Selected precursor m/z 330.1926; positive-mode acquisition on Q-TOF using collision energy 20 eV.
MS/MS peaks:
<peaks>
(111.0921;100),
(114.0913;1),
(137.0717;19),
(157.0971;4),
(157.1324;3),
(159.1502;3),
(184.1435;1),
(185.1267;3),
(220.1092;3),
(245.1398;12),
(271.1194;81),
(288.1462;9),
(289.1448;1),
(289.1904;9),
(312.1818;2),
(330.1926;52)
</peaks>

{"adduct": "[M+H]+", "neutral_mass": "329.1852", "precursor_ion": "C17H24N5O2+", "formula": "C17H23N5O2", "rdbe": "9", "name": "1,3,5-trimethyl-N-(3-{[(propan-2-yl)carbamoyl]amino}phenyl)-1H-pyrazole-4-carboxamide", "smiles": "Cc1nn(C)c(C)c1C(=O)Nc1cccc(NC(=O)NC(C)C)c1"}
